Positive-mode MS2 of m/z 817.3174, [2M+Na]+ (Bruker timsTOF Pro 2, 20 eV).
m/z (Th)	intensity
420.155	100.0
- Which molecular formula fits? C21H23N3O5
